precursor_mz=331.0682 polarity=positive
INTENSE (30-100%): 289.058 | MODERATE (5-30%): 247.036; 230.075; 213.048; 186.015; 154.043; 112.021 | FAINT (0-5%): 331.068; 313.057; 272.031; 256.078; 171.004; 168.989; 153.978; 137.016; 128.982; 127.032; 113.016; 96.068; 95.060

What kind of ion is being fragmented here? [M+H]+. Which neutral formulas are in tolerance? C15H14N4OS2 (+0.1 ppm), C14H13ClF6 (-0.2 ppm), C10H14F4N4S2 (+4.0 ppm); 49 CHNOPSFCl formulas within 5 ppm. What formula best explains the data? C15H14N4OS2. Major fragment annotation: 289.058 C13H13N4S2+, 272.031 C13H10N3S2+. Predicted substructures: amide, aniline nitrogen, benzene ring, thiazole. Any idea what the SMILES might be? O=C(C)Nc1nc(C)c(-c2csc(Nc3ccccc3)n2)s1. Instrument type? Orbitrap ID-X. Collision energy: NCE 45.
